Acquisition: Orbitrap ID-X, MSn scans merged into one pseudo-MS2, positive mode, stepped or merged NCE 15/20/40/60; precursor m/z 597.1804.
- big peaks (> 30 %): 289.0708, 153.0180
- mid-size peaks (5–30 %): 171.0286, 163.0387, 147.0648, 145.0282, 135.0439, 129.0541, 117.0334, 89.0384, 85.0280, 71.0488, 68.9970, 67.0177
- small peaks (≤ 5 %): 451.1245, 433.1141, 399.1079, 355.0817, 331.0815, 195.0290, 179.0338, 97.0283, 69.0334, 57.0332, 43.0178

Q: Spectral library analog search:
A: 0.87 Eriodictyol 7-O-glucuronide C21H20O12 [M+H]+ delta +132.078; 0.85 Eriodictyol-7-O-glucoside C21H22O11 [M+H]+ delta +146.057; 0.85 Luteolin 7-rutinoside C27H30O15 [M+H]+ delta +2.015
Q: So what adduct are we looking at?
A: [M+H]+
Q: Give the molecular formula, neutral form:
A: C27H32O15
Q: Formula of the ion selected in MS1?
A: C27H33O15+
Q: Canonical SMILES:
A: O=C1CC(c2ccc(O)c(O)c2)Oc2cc(OC3OC(CO)C(O)C(O)C3OC3OC(C)C(O)C(O)C3O)cc(O)c21
Q: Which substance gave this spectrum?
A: Neoeriocitrin
Q: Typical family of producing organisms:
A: Rutaceae
